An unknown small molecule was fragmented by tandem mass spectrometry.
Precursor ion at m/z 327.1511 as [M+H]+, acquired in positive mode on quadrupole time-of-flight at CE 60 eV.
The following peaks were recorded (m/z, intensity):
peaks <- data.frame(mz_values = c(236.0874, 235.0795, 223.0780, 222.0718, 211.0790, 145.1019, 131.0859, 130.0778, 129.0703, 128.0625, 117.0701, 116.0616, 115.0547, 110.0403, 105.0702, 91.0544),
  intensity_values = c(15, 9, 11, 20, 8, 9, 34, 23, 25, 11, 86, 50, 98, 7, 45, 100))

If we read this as [M+H]+, the neutral should be 327.1511 - 1.0073 = 326.1438 Da.
44 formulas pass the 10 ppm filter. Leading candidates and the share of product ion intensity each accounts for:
C19H19FN2O2 +2.4 ppm, 100%
C12H16F2N8O +7.1 ppm, 100%
C14H22N4O3S +7.9 ppm, 100%
C14H17F3N6 -8.8 ppm, 100%
The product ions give C19H19FN2O2 and C14H17F3N6 the same support; formula: C19H19FN2O2 (+2.4 ppm, RDBE 11).
The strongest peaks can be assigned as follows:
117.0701 C9H9+, loss of C10H11FN2O2
116.0616 C9H8+, loss of C10H12FN2O2
115.0547 C9H7+, loss of C10H13FN2O2
105.0702 C8H9+, loss of C11H11FN2O2
91.0544 C7H7+, loss of C12H13FN2O2
Taken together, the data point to Cc1cccc(C2(C(=O)Nc3ccc(F)c(C(N)=O)c3)CCC2)c1 (C19H19FN2O2).
